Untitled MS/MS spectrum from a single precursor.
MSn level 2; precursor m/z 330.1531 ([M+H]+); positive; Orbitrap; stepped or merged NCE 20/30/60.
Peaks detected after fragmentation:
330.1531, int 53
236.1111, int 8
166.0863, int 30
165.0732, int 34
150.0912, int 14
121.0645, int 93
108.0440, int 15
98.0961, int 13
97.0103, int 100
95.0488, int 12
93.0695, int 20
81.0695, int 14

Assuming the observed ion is [M+H]+, M is 330.1531 - 1.0073 = 329.1458 Da.
Neutral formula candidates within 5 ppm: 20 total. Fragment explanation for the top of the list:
C16H24FNO3S -0.8 ppm, 100%
C19H23NO2S +2.7 ppm, 100%
C11H19N7O5 +3.2 ppm, 72%
Tie-break: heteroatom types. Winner C19H23NO2S (+2.7 ppm, RDBE 9); runner-up C16H24FNO3S needs more element kinds.
Product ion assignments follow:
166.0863 C9H12NO2+, loss of C10H12S
165.0732 C10H13S+, loss of C9H11NO2
150.0912 C9H12NO+, loss of C10H12OS
121.0645 C8H9O+, loss of C11H15NOS
98.0961 C6H12N+, loss of C13H12O2S
97.0103 C5H5S+, loss of C14H19NO2
95.0488 C6H7O+, loss of C13H17NOS
93.0695 C7H9+, loss of C12H15NO2S
81.0695 C6H9+, loss of C13H15NO2S
Cleavage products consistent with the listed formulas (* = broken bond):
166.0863 *NC(=O)C(C)Oc1ccccc1
165.0732 *CC1(c2ccsc2)CCCC1
150.0912 *C(C)C(=O)NCC1(*)CCCC1
121.0645 *C(C)Oc1ccccc1
Output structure CC(Oc1ccccc1)C(=O)NCC1(c2ccsc2)CCCC1, formula C19H23NO2S.
